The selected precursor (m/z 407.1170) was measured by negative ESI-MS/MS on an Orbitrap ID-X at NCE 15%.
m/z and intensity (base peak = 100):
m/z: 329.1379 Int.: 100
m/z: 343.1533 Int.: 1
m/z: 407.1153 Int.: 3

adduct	[M-H]-
formula	C20H24O7S
fragments	329.1379 C19H21O5-
class	Phenylpropanoids and polyketides / Phenylpropanoic acids
smiles	CCOC(Cc1ccc(OCCc2ccc(OS(C)(=O)=O)cc2)cc1)C(=O)O
name	Tesaglitazar
